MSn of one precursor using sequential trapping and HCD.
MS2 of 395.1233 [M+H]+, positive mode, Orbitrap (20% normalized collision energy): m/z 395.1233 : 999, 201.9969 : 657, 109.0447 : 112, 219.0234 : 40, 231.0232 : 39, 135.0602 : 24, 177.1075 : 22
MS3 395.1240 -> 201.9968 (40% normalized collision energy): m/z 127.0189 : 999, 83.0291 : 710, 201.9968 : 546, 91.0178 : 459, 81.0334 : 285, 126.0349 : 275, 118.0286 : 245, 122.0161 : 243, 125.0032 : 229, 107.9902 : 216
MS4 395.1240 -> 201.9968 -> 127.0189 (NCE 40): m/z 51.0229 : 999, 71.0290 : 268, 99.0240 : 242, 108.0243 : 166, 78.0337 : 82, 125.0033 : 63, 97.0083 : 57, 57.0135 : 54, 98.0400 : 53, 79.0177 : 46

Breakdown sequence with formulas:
C19H21F2N2O3S+ -(C12H16FN)-> C7H5FNO3S+
{"formula": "C19H20F2N2O3S", "smiles": "c1cc(F)c(S(N)(=O)=O)cc1C(=O)N1CCCCC1Cc1ccc(F)cc1"}
